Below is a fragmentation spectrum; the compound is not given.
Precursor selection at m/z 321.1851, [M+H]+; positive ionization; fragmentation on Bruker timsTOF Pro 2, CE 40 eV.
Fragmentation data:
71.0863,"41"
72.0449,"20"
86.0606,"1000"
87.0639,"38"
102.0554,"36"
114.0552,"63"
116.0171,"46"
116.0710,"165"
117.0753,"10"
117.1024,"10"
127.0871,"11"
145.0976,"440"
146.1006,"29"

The [M+H]+ assignment implies a neutral mass of 321.1851 - 1.0073 = 320.1778 Da.
Within 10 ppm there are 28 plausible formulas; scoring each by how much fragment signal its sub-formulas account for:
C13H26FN4O2P +0.3 ppm, 91%
C12H22F2N6O2 +1.9 ppm, 91%
C14H28N2O4S +2.6 ppm, 95%
C11H24N6O5 -9.4 ppm, 91%
C14H25FN2O5 +9.6 ppm, 91%
Anyone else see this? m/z 116.0171 fits C4H6NOS+ from C14H28N2O4S but nothing from C11H24N6O5.
Formula C14H28N2O4S matches the most product ion signal (+2.6 ppm, 2 rings plus double bonds).
Key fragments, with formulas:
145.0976 C6H13N2O2+, loss of C8H16O2S
116.0710 C5H10NO2+, loss of C9H19NO2S
116.0171 C4H6NOS+, loss of C10H23NO3
114.0552 C5H8NO2+, loss of C9H21NO2S
86.0606 C4H8NO+, loss of C10H21NO3S
Candidate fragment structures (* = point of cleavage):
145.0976 *N1CCOC(C(=O)NC)C1
The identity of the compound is C1C(C(=O)NC)OCCN1S(=O)(=O)CC(C(C)C)C(C)C, formula C14H28N2O4S.
